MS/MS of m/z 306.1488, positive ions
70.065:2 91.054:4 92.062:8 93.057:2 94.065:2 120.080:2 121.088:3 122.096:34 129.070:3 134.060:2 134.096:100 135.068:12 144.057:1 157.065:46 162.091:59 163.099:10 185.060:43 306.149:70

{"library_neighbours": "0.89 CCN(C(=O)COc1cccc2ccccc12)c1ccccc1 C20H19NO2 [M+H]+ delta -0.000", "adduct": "[M+H]+", "neutral_mass": "305.1416", "formula": "C20H19NO2", "fragments": "185.060 C12H9O2+; 163.099 C10H13NO+; 162.091 C10H12NO+; 157.065 C11H9O+; 135.068 C8H9NO+; 134.096 C9H12N+; 122.096 C8H12N+; 91.054 C7H7+", "smiles": "CCN(C(=O)COc1ccc2ccccc2c1)c1ccccc1", "name": "N-ethyl-2-(2-naphthyloxy)-N-phenylacetamide", "instrument": "Orbitrap ID-X", "collision_energy": "20% (normalized)"}
